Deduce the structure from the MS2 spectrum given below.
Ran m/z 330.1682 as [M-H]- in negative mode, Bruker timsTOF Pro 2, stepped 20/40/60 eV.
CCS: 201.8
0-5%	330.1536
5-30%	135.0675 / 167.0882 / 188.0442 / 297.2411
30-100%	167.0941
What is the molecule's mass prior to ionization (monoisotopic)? 331.1757. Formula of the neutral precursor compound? C15H21N7O2. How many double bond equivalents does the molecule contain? 9. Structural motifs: methoxy; aniline nitrogen; urea; pyridine; pyrrolidine. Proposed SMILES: COC1CN(C(=O)Nc2ccnc(N(C)C)c2)CC1c1c[nH]nn1.
